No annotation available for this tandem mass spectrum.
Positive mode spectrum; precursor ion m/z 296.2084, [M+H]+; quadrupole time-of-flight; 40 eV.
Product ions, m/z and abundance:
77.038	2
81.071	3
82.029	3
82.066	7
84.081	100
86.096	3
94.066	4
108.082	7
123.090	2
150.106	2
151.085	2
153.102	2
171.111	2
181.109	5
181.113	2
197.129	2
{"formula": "C14H25N5O2", "groups": "amide, methoxy, secondary amine, piperidine", "smiles": "COCC(NC(=O)c1cn(C2CCNCC2)nn1)C(C)C"}
